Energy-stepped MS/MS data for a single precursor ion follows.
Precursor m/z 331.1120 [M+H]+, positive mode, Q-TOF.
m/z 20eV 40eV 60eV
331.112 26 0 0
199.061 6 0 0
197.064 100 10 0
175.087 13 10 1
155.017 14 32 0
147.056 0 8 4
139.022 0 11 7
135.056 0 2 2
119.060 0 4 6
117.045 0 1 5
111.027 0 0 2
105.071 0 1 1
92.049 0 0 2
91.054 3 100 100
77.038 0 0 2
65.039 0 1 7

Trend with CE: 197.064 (C10H13O2S+) dominant early, 91.054 (C7H7+) dominant late.
1. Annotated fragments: 197.064 C10H13O2S+, 175.087 C10H11N2O+, 155.017 C7H7O2S+, 139.022 C7H7OS+, 91.054 C7H7+
2. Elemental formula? C17H18N2O3S
3. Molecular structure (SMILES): Cc1ccc(S(=O)(=O)CCCn2ccc(C)c(C#N)c2=O)cc1
